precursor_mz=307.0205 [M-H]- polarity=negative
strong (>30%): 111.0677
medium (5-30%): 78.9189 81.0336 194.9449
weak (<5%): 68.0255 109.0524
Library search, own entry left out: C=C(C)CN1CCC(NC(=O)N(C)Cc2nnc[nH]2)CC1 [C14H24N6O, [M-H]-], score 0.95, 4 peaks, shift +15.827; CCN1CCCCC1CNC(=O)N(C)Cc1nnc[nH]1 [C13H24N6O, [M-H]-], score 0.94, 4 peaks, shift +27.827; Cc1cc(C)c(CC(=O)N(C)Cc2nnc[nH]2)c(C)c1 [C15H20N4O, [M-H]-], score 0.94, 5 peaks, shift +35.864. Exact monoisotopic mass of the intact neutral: 308.0273. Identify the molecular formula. C12H13BrN4O. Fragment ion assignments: 194.9449 C8H4BrO-, 111.0677 C4H7N4-, 78.9189 Br-. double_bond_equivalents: 8. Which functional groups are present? amide; benzene ring; aryl bromide. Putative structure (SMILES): CN(Cc1nnc[nH]1)C(=O)Cc1cccc(Br)c1. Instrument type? Bruker timsTOF Pro 2. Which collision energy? 40 eV. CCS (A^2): 165.0.
